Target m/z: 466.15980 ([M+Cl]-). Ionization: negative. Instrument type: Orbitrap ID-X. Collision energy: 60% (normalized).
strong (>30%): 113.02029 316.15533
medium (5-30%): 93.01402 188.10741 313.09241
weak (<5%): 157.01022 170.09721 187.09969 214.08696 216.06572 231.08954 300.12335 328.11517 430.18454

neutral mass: 431.1908
precursor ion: C24H27ClF2NO4-
fragments: 316.15533 C18H22NO4-, 313.09241 C18H13F2NO2-, 188.10741 C12H14NO-, 113.02029 C6H3F2-, 93.01402 C6H2F-
formula: C24H27F2NO4
smiles: CC1=C(C(=O)OCC2CCCO2)C(c2ccc(F)c(F)c2)C2=C(CC(C)(C)CC2=O)N1
